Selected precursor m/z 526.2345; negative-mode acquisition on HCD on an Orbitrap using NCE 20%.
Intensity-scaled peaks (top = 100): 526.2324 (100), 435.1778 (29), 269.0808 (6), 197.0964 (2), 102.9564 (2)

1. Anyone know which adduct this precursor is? [M-H]-
2. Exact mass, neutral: 527.2420
3. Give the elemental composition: C31H33N3O5
4. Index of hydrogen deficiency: 17
5. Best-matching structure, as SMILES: Cc1cc(C(O)=C2C(=O)C(=O)N(CCCN3CCOCC3)C2c2ccncc2)ccc1OCc1ccccc1
